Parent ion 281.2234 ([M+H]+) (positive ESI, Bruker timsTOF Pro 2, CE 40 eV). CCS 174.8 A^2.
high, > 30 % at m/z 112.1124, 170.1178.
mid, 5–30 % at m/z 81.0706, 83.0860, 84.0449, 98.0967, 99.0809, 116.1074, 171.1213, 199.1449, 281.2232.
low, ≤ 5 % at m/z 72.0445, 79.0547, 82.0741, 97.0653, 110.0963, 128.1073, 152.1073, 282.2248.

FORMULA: C16H28N2O2
SMILES: O=C(NCC1CCCOC1)C1CN(C2CCCCC2)C1
